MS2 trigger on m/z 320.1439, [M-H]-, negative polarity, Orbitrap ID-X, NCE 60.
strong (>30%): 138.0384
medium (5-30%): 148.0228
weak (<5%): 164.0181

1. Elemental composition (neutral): C16H23N3O2S
2. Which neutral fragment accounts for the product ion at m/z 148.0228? C8H16N2O2
3. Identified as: N-[3-(dimethylamino)propyl]-2-(6-methyl-3-oxo-3,4-dihydro-2H-1,4-benzothiazin-2-yl)acetamide
4. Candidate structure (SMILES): Cc1ccc2c(c1)NC(=O)C(CC(=O)NCCCN(C)C)S2
